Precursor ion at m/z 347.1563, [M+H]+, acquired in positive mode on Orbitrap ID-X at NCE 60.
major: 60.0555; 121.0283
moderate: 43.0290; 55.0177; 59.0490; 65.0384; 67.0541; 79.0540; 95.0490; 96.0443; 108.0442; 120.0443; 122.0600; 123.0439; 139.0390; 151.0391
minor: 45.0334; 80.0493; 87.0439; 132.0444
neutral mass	346.1488
precursor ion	C13H23N4O7+
fragments	139.0390 C7H7O3+, 121.0283 C7H5O2+, 95.0490 C6H7O+, 67.0541 C5H7+, 60.0555 CH6N3+, 59.0490 C3H7O+, 55.0177 C3H3O+, 43.0290 CH3N2+
formula	C13H22N4O7
rdbe	5
class	Organic acids and derivatives > Carboxylic acids and derivatives > Carboxylic acid derivatives
groups	carboxylic acid, amide, alcohol, methoxy, guanidine
smiles	COC(C(O)CO)C1OC(C(=O)O)=CC(N=C(N)N)C1NC(C)=O
name	Laninamivir
